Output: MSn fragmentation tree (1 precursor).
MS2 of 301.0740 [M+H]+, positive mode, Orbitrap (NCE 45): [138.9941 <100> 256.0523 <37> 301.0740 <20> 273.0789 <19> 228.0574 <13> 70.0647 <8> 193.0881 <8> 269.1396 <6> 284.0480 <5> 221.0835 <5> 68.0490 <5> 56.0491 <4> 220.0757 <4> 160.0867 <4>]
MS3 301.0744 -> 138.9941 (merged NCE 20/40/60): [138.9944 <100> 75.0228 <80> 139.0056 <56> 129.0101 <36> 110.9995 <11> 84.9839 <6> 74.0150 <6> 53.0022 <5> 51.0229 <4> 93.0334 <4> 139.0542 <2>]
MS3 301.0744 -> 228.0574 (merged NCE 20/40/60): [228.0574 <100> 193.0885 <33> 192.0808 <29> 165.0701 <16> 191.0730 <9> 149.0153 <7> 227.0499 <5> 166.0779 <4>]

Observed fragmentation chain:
C16H14ClN2O2+ -(C2H3NO2)-> C14H11ClN+
Formula: C16H13ClN2O2
Smiles: c1(=O)oc(-c2ccc(Cl)cc2)cc(N2CCCC2)c1C#N
Name: 6-(4-chlorophenyl)-2-oxo-4-(1-pyrrolidinyl)-2H-pyran-3-carbonitrile
